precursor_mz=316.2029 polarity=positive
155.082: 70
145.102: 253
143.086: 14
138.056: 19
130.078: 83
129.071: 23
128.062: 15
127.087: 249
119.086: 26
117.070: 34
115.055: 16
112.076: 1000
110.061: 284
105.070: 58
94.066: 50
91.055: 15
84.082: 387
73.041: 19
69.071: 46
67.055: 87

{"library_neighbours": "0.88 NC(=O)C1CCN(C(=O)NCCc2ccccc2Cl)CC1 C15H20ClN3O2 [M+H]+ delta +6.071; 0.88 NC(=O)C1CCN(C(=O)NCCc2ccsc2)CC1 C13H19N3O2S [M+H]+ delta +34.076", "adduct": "[M+H]+", "neutral_mass": "315.1947", "candidate_formulas": "C16H30NO3P (-2.2 ppm), C18H25N3O2 (+3.0 ppm), C15H29N3O2S (-7.7 ppm); 19 CHNOPSFCl formulas within 10 ppm", "formula": "C18H25N3O2", "precursor_ion": "C18H26N3O2+", "fragments": "112.076 C6H10NO+; 110.061 C6H8NO+; 84.082 C5H10N+", "smiles": "C1CC(C(N)=O)CCN1C(=O)NC1CC1c1ccc(C)c(C)c1", "name": "N1-[2-(3,4-dimethylphenyl)cyclopropyl]piperidine-1,4-dicarboxamide", "instrument": "Bruker timsTOF Pro 2", "collision_energy": "40 eV", "ccs": "183.5"}
